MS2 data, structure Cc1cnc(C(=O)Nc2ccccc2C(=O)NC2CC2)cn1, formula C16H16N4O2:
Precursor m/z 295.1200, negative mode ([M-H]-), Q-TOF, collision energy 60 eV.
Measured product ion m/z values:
m/z | Abund | ion
:--- | :--- | :---
93.047 | 7 | C5H5N2-
117.043 | 4 | 
117.047 | 9 | C7H5N2-
143.057 | 6 | 
145.040 | 100 | C8H5N2O-
158.046 | 11 | 
169.042 | 6 | C10H5N2O-
181.064 | 5 | 
182.073 | 17 | C11H8N3-
183.044 | 5 | 
183.056 | 7 | C11H7N2O-
209.045 | 7 | C11H5N4O-
237.076 | 7 | 
CCS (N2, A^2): 170.4
